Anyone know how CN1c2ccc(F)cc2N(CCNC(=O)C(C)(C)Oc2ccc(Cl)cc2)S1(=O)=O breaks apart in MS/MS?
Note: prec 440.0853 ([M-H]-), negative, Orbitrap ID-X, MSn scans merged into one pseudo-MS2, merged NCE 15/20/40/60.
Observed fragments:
91.030 12
102.022 22
122.029 14
135.036 31
185.990 15
201.014 100
